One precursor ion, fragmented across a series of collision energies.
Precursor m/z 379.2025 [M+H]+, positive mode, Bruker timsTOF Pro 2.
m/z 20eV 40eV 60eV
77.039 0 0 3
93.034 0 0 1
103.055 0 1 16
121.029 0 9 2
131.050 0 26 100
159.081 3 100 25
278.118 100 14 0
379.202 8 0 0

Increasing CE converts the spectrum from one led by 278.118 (C18H16NO2+) to one led by 131.050 (C9H7O+).
{"fragments": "278.118 C18H16NO2+; 159.081 C11H11O+; 131.050 C9H7O+; 103.055 C8H7+", "formula": "C23H26N2O3", "smiles": "O=C(NC1CCOCC1)c1ccc(NC(=O)c2ccc(C3CCC3)cc2)cc1"}
